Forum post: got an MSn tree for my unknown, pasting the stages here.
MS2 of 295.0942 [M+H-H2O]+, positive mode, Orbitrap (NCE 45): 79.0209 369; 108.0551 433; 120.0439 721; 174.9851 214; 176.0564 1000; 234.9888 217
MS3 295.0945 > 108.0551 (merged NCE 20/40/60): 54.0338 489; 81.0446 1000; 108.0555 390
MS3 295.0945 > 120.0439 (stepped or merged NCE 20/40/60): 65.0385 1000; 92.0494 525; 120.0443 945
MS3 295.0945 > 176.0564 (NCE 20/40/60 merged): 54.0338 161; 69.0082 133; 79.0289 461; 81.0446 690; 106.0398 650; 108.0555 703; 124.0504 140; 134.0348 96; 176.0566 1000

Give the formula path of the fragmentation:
C14H11N6O2+ -(C7H5N5O)-> C7H6NO+
C14H11N6O2+ -(C7H5NO)-> C7H6N5O+
FORMULA	C14H12N6O3
CLASS	Organoheterocyclic compounds > Pteridines and derivatives
SMILES	c1cc(C(=O)O)ccc1NCc1cnc2[nH]c(N)nc(=O)c2n1
